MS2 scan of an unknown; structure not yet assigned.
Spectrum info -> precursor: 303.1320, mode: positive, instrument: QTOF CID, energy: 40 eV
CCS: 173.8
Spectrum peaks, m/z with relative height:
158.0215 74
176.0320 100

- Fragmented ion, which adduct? [M+Na]+
- Provide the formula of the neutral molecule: C14H20N2O4
- Resolved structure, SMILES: Cc1ccc(C(=O)OC(C)C(=O)NC(C)(C)C)c(=O)[nH]1
- What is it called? 1-(tert-butylcarbamoyl)ethyl 6-methyl-2-oxo-1,2-dihydropyridine-3-carboxylate
